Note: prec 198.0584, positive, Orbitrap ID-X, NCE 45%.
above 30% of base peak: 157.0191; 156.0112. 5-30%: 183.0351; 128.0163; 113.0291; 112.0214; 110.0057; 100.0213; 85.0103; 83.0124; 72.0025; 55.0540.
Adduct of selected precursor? [M+H]+
MolecularFormula: C9H11NO2S
PRECURSOR_FORMULA: C9H12NO2S+
Interpreted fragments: 183.0351 C8H9NO2S+; 157.0191 C6H7NO2S+; 156.0112 C6H6NO2S+; 128.0163 C5H6NOS+; 113.0291 C5H7NS+; 112.0214 C5H6NS+; 110.0057 C5H4NS+; 100.0213 C4H6NS+
Neutral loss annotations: CH3 (a methyl radical) to 183.0351
What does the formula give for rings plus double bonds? 5
Compound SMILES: Cc1nc(CC2CC2)sc1C(=O)O
